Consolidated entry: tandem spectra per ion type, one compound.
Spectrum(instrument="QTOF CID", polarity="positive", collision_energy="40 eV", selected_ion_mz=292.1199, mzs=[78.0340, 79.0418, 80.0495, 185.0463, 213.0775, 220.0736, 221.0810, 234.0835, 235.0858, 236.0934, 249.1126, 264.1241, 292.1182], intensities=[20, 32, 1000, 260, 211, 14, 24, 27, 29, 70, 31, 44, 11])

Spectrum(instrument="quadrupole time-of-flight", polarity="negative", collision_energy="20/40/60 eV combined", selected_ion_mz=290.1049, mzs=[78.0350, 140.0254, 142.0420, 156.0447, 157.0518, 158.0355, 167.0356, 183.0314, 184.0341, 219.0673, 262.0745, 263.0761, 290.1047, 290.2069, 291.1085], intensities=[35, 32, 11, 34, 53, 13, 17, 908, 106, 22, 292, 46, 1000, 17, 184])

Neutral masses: 291.1126 from 292.1199 as [M+H]+, 291.1122 from 290.1049 as [M-H]-.
1. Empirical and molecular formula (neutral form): C16H13N5O
2. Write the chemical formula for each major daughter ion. from the [M+H]+ precursor, 264.1241 C15H14N5+; 236.0934 C13H10N5+; 213.0775 C11H9N4O+; 185.0463 C9H5N4O+; 80.0495 C5H6N+
3. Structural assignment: CCn1c(NC(=O)c2ccncc2)nc2cc(C#N)ccc21
